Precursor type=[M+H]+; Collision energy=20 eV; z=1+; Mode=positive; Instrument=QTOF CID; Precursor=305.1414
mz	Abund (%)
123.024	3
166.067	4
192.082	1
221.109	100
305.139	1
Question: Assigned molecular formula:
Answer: C15H17FN4O2
Question: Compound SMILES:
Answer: Cc1noc(CN2CCN(C(=O)c3cccc(F)c3)CC2)n1
